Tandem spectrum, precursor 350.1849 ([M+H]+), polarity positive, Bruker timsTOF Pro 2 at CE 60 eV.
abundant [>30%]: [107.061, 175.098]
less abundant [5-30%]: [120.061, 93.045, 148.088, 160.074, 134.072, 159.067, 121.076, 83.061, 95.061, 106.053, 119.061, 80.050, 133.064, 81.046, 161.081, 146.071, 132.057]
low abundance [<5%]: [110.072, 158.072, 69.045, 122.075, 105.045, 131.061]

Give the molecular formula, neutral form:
C17H19N9
Which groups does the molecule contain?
imidazole, pyrimidine
Compound:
N-[bis(1-methyl-1H-imidazol-2-yl)methyl]-9-cyclopropyl-9H-purin-6-amine
Any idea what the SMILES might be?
Cn1ccnc1C(Nc1ncnc2c1ncn2C1CC1)c1nccn1C
